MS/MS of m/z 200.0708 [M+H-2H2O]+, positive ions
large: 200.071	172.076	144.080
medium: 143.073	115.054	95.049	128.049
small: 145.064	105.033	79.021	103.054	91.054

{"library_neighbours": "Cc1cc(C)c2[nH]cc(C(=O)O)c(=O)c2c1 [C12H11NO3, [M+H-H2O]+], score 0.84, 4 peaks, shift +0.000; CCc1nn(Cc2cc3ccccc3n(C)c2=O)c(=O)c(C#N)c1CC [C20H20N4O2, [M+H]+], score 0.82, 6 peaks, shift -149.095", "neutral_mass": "235.0845", "formula": "C12H13NO4", "fragments": "172.076 C11H10NO+, 144.080 C10H10N+, 143.073 C10H9N+, 128.049 C9H6N+, 95.049 C6H7O+", "neutral_losses": "CO (carbon monoxide) to 172.076", "smiles": "COc1cccc(N2CC(C(=O)O)CC2=O)c1", "instrument": "Orbitrap ID-X", "collision_energy": "stepped or merged NCE 20/45/60"}
